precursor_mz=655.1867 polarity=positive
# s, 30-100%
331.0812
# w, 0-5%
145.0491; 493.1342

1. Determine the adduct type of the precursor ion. [M+H]+
2. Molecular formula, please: C29H34O17
3. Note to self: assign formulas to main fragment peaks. 331.0812 C17H15O7+
4. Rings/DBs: 13
5. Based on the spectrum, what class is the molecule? Phenylpropanoids and polyketides > Isoflavonoids > Isoflavonoid O-glycosides
6. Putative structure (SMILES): COc1cc2occ(-c3ccc(OC4OC(COC5OC(CO)C(O)C(O)C5O)C(O)C(O)C4O)c(O)c3)c(=O)c2c(OC)c1O
7. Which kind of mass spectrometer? Orbitrap ID-X
8. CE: 20% (normalized)
